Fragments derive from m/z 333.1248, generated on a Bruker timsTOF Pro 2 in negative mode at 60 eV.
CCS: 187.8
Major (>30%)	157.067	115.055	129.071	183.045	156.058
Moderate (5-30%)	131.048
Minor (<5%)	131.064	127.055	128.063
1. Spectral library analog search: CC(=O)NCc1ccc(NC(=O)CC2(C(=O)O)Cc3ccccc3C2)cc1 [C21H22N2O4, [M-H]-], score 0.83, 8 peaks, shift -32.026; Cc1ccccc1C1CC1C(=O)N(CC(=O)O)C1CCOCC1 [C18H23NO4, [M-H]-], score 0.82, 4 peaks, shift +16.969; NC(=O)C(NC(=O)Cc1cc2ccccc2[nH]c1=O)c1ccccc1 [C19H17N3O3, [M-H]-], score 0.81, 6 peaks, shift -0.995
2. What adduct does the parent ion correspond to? [M-H]-
3. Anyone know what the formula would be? C20H18N2O3
4. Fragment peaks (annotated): 183.045 C12H7O2-; 157.067 C11H9O-; 156.058 C11H8O-; 129.071 C10H9-; 115.055 C9H7-
5. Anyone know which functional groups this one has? carboxylic acid, amide, nitrile, benzene ring
6. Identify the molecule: 2-({[4-(cyanomethyl)phenyl]carbamoyl}methyl)-2,3-dihydro-1H-indene-2-carboxylic acid
7. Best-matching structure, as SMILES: C1(CC(=O)Nc2ccc(CC#N)cc2)(C(=O)O)Cc2ccccc2C1
